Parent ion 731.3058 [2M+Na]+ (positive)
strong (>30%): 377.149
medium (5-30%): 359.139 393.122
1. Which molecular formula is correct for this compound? C20H22N2O4
2. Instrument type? Bruker timsTOF Pro 2
3. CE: stepped 20/40/60 eV
4. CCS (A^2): 267.4
